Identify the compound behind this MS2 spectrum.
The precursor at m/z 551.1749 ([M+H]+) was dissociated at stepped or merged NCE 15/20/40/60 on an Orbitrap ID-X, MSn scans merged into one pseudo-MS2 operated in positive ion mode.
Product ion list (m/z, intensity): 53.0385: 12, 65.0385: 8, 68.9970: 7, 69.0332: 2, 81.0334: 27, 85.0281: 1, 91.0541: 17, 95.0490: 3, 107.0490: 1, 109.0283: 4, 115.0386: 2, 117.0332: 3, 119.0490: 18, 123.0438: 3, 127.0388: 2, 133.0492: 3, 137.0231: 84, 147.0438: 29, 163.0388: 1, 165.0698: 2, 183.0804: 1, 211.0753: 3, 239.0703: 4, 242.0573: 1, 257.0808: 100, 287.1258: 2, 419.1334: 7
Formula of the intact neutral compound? C26H30O13
Identify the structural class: Phenylpropanoids and polyketides / Flavonoids
Name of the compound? Isoliquiritin apioside
Suggested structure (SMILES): O=C(C=Cc1ccc(OC2OC(CO)C(O)C(O)C2OC2OCC(O)(CO)C2O)cc1)c1ccc(O)cc1O
